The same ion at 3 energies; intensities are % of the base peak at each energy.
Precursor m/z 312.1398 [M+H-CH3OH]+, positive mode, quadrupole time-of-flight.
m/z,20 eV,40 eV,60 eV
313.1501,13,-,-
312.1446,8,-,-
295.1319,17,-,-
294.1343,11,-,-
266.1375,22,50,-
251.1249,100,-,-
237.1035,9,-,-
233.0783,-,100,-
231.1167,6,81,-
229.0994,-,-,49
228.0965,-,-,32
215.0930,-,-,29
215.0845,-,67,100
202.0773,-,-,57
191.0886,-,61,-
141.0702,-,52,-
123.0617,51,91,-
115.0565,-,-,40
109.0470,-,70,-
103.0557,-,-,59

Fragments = 266.1375 C18H17FN+, 215.0930 C13H13NO2+, 141.0702 C11H9+, 123.0617 C8H8F+, 109.0470 C7H6F+
Formula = C20H22FNO3
Smiles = OC1(C(=O)NCc2ccc(F)c(COC)c2)CCc2ccccc2C1
